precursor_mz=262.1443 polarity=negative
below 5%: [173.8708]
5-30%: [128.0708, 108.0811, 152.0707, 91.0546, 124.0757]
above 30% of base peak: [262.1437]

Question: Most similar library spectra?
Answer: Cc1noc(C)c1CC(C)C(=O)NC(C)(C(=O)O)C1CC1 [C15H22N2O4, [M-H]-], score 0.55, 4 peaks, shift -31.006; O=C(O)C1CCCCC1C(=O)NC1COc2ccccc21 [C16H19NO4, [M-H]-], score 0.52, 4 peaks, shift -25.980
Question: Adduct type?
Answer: [M-H]-
Question: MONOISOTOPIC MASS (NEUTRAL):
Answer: 263.1521
Question: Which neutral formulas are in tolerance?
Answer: C10H22ClN5O (+1.1 ppm), C13H23F2NS (-1.3 ppm), C15H21NO3 (-2.2 ppm), C8H18FN7O2 (+3.7 ppm); 6 CHNOPSFCl formulas within 5 ppm
Question: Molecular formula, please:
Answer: C15H21NO3
Question: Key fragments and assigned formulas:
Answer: 152.0707 C8H10NO2-; 128.0708 C6H10NO2-; 124.0757 C7H10NO-; 108.0811 C7H10N-; 91.0546 C7H7-
Question: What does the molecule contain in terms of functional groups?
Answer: carboxylic acid; alcohol; secondary amine; benzene ring
Question: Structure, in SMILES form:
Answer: O=C(O)C1(NC(CO)Cc2ccccc2)CCCC1
Question: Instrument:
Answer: Orbitrap ID-X
Question: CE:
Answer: NCE 20%
